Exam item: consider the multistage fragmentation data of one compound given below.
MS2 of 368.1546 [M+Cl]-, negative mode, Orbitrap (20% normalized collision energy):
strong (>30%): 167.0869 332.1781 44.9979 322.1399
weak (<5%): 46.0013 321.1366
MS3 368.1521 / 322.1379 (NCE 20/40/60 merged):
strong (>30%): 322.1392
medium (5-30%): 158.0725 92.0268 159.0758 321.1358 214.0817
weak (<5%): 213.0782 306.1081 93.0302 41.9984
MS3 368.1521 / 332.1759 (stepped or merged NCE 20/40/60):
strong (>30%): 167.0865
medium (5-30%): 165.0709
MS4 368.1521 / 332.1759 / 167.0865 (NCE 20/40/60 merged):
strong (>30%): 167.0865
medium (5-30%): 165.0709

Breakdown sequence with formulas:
C21H23ClN3O-, minus H2N2O gives C21H21ClN-
C21H23ClN3O-, minus ClH gives C21H22N3O-, minus C8H11N3O gives C13H11-
{"formula": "C21H23N3O", "smiles": "Cc1cc(NC(=O)C(c2ccccc2)c2ccccc2)n(C(C)C)n1"}
